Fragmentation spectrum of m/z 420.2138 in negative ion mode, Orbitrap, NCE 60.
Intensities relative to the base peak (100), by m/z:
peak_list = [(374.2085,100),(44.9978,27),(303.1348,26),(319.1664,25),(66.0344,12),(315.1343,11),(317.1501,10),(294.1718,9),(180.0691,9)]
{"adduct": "[M+HCOO]-", "neutral_mass": "375.2171", "precursor_ion": "C22H26N7O2-", "fragments": "374.2085 C21H24N7-; 319.1664 C18H19N6-; 303.1348 C17H15N6-", "neutral_losses": "CH2O2 (formic acid from the adduct) to 374.2085", "formula": "C21H25N7", "rdbe": "13", "class": "Organoheterocyclic compounds > Diazinanes > Piperazines", "groups": "tertiary amine, benzene ring, piperazine, pyrazole, pyrimidine", "smiles": "Cc1cc(Nc2cc(N3CCN(C)CC3)nc(C=Cc3ccccc3)n2)n[nH]1"}
